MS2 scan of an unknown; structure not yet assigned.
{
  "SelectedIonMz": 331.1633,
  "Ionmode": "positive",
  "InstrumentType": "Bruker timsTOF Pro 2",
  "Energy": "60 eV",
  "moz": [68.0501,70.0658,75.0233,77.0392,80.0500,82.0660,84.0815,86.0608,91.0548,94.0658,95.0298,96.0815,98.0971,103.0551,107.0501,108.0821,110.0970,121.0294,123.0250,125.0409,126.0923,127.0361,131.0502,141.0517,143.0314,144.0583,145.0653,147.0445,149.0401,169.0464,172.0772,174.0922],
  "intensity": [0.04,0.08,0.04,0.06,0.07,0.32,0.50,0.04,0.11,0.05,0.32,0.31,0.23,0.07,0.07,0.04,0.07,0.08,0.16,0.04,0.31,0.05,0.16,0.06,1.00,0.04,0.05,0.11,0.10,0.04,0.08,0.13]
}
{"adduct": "[M+H]+", "formula": "C16H21F3N2O2", "smiles": "CNCC1CCN(C(=O)C(C)Oc2ccccc2C(F)(F)F)C1", "name": "1-{3-[(methylamino)methyl]pyrrolidin-1-yl}-2-[2-(trifluoromethyl)phenoxy]propan-1-one"}
